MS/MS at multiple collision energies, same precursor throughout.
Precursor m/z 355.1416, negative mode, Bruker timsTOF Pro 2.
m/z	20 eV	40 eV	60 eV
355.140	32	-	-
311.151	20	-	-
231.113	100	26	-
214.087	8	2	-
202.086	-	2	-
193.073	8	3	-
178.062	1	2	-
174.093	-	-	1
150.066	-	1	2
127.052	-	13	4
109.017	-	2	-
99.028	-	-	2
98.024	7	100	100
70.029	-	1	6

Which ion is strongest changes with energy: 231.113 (C13H15N2O2-) at the low end, 98.024 (C4H4NO2-) at the high end.
Adduct: [M-H]-
Molecular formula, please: C18H20N4O4
Proposed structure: c1ccccc1C(C)N1CC(C(=O)Nc2ccn(CC(=O)O)n2)CC1=O
